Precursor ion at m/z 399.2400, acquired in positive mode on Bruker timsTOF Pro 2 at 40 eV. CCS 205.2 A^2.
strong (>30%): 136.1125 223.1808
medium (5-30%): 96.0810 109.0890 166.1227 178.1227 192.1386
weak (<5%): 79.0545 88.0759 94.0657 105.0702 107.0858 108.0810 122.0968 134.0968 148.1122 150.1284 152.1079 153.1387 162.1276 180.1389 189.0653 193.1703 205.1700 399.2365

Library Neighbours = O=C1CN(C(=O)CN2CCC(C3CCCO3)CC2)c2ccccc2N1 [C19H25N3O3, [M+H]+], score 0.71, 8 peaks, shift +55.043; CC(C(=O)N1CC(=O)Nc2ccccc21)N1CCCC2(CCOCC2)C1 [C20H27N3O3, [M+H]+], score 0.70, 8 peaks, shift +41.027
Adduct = [M+H]+
Candidate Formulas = C15H36ClN6O2P (+0.3 ppm), C22H30N4O3 (+2.3 ppm), C16H32F2N4O5 (-3.4 ppm), C17H36F2N4S2 (-5.6 ppm); 60 CHNOPSFCl formulas within 10 ppm
Formula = C22H30N4O3
Precursor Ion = C22H31N4O3+
Smiles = N1(Cc2nnc(-c3cccc(OC)c3)o2)CCC2(CC1)CN(CC)C1COCC12
